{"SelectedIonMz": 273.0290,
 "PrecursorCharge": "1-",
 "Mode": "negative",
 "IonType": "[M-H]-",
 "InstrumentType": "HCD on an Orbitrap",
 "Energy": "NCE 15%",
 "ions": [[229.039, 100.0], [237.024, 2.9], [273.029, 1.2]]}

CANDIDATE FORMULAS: C16H9ClF2 (+0.7 ppm), C11H6F4N2O2 (-1.0 ppm), C11H7ClN6O (-2.6 ppm), C8H7FN4O6 (+4.8 ppm); 26 CHNOPSFCl formulas within 5 ppm
FORMULA: C11H6F4N2O2
FRAGMENTS: 229.039 C10H5F4N2-
SMILES: O=C(O)c1cnn(-c2ccc(F)cc2)c1C(F)(F)F
